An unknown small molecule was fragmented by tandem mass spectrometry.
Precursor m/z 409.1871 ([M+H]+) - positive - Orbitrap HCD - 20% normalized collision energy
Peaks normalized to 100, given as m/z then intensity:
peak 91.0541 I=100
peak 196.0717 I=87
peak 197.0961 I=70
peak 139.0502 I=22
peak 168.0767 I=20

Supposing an [M+H]+ ion, M works out to 409.1871 - 1.0073 = 408.1798 Da.
Considering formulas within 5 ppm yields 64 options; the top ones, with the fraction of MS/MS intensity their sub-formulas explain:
C22H24N4O4 +0.2 ppm, 100%
C12H22F2N10O4 +1.1 ppm, 100%
C15H24N10O2S -1.5 ppm, 100%
Coverage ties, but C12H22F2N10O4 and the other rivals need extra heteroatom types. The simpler C22H24N4O4 is right (+0.2 ppm; RDBE 13).
Candidate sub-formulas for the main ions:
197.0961 C14H13O+, loss of C8H12N4O3
196.0717 C8H10N3O3+, loss of C14H15NO
168.0767 C7H10N3O2+, loss of C15H15NO2
139.0502 C6H7N2O2+, loss of C16H18N2O2
91.0541 C7H7+, loss of C15H18N4O4; benzyl/tropylium
Parts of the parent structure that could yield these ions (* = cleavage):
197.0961 *Cc1ccc(OCc2ccccc2)cc1
196.0717 *C(=O)CNC(=O)c1cn(C)nc1OC
168.0767 *CNC(=O)c1cn(C)nc1OC
139.0502 *C(=O)c1cn(C)nc1OC
Final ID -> COc1nn(C)cc1C(=O)NCC(=O)NCc1ccc(OCc2ccccc2)cc1 | C22H24N4O4
